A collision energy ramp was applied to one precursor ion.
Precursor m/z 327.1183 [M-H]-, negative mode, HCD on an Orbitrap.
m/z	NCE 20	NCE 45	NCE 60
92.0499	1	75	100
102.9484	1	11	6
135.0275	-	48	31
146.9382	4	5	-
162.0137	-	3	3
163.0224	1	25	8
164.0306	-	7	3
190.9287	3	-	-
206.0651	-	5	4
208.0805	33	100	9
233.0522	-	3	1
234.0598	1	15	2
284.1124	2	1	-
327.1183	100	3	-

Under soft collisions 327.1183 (C18H19N2O2S-) leads; under hard collisions 92.0499 (C6H6N-) leads.
{"fragments": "234.0598 C12H12NO2S-; 208.0805 C11H14NOS-; 163.0224 C9H7OS-; 135.0275 C8H7S-; 92.0499 C6H6N-", "formula": "C18H20N2O2S", "name": "N2,N2-DIMETHYL-N5-PHENYL-4,5,6,7-TETRAHYDRO-1-BENZOTHIOPHENE-2,5-DICARBOXAMIDE", "smiles": "CN(C)C(=O)c1cc2c(s1)CCC(C(=O)Nc1ccccc1)C2"}
